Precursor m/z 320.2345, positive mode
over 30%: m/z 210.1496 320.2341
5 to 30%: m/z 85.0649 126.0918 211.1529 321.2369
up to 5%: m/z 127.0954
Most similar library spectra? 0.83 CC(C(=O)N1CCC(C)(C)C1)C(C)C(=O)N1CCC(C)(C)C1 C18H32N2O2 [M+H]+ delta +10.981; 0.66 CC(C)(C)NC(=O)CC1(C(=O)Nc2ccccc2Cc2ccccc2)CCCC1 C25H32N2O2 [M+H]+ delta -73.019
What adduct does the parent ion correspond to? [M+H]+
Formulas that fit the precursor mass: C17H34ClNO2 (-1.8 ppm), C18H29N3O2 (+3.9 ppm), C13H30ClN7 (+6.6 ppm), C23H29N (-8.7 ppm); 10 CHNOPSFCl formulas within 10 ppm
Composition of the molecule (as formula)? C18H29N3O2
Fragment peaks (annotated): 210.1496 C12H20NO2+, 126.0918 C7H12NO+, 85.0649 C5H9O+
SMILES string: COC1(CC(=O)N2CCCC2Cn2ccnc2C(C)C)CCC1
Instrument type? Bruker timsTOF Pro 2
CE: 20 eV
CCS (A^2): 174.9
